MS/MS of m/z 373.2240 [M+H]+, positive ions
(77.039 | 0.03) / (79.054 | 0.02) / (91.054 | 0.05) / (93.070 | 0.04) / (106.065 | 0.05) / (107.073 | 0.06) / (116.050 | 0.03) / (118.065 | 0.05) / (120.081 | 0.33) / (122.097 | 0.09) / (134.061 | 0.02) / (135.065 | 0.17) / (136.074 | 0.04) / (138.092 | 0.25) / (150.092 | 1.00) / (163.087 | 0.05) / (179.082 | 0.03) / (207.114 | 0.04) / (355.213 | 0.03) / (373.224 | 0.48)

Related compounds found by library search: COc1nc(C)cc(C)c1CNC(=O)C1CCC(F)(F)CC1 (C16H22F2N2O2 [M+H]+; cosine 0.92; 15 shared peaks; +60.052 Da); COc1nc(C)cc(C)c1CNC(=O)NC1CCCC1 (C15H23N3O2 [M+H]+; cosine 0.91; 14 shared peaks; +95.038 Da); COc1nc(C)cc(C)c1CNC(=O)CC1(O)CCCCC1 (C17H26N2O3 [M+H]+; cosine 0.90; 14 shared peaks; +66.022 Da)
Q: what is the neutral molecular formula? C20H28N4O3
Seeing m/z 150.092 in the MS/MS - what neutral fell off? C11H17N3O2
Double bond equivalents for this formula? 9
Best-matching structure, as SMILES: CCn1nc2c(c1C(=O)NCc1c(C)cc(C)nc1OC)CC(C)OC2C
MS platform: Bruker timsTOF Pro 2
Collision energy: 20/40/60 eV combined
CCS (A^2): 198.3
